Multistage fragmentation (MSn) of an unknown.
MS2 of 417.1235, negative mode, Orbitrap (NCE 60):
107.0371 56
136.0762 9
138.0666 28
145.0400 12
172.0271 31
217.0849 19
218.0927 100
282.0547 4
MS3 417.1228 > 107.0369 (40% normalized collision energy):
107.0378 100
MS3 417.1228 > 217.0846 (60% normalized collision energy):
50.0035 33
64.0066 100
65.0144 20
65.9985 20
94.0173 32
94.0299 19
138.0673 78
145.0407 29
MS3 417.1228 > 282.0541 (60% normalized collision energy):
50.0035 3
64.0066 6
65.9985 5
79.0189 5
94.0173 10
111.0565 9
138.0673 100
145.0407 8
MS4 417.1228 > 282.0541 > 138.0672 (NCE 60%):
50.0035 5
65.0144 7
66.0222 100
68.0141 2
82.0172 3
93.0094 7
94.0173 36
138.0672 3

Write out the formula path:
C19H21N4O5S- -(C8H9NO)-> C11H12N3O4S- -(C5H4O3S)-> C6H8N3O-
Question: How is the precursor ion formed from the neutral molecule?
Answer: [M-H]-
Question: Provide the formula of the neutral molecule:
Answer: C19H22N4O5S
Question: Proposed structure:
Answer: CCOc1ccc(NS(=O)(=O)c2cc(-c3[nH]ncc3C(=O)N(C)C)oc2C)cc1
Question: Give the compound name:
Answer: 5-{4-[(4-ETHOXYPHENYL)SULFAMOYL]-5-METHYLFURAN-2-YL}-N,N-DIMETHYL-1H-PYRAZOLE-4-CARBOXAMIDE
